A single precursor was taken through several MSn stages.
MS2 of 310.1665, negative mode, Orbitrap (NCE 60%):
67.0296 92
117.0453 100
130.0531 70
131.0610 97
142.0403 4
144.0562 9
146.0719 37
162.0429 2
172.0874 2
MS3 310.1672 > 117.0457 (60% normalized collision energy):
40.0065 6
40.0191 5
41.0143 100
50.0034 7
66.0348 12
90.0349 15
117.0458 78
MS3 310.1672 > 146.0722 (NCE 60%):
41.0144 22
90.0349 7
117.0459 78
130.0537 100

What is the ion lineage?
C17H20N5O- -(C10H15N3O)-> C7H5N2-
C17H20N5O- -(C9H12N2O)-> C8H8N3-
- Identify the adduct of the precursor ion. [M-H]-
- Assigned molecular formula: C17H21N5O
- Putative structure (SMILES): OC1CC(Cn2cccn2)CC1NCc1cccc2cn[nH]c12
- What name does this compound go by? rac-(1R,2R)-2-{[(1H-indazol-7-yl)methyl]amino}-4-[(1H-pyrazol-1-yl)methyl]cyclopentan-1-ol
